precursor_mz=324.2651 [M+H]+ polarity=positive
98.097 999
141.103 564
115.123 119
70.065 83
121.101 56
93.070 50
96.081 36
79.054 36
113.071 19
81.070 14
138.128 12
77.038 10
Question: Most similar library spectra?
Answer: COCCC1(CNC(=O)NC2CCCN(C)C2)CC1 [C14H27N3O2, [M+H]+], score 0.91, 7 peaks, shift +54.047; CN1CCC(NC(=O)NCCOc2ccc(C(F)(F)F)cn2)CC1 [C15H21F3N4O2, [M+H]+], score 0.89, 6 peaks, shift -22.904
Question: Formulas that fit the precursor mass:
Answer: C18H33N3O2 (+1.7 ppm), C15H34FN3O3 (-1.8 ppm), C13H34ClN7 (+4.3 ppm), C11H30FN9O (+6.5 ppm); 8 CHNOPSFCl formulas within 10 ppm
Question: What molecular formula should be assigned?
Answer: C18H33N3O2
Question: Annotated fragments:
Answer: 141.103 C7H13N2O+, 121.101 C9H13+, 115.123 C6H15N2+, 98.097 C6H12N+, 96.081 C6H10N+, 93.070 C7H9+, 79.054 C6H7+, 70.065 C4H8N+
Question: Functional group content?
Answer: tertiary amine, urea, piperidine
Question: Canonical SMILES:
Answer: CCOC1CC(NC(=O)NC2CCN(C)CC2)C12CCCCC2
Question: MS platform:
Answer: Bruker timsTOF Pro 2
Question: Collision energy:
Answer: 40 eV
Question: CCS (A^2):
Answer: 186.1
